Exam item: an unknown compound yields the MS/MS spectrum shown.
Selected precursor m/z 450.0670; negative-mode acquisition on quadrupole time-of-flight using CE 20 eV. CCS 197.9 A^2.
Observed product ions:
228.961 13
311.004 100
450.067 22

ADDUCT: [M+HCOO]-
NEUTRAL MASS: 405.0688
FORMULA: C18H20BrN3O3
RDBE: 10
GROUPS: amide, alcohol, pyridine, piperidine, aryl bromide
SMILES: O=C(Cn1cc(Br)ccc1=O)N1CCC(O)(Cc2ccncc2)CC1
